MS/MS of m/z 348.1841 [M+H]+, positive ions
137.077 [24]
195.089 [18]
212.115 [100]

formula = C17H22FN5O2
smiles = CNC(=O)Cn1nc(NC(=O)NC(C)c2ccc(C)c(F)c2)cc1C
instrument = Bruker timsTOF Pro 2
collision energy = 20 eV
ccs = 187.9
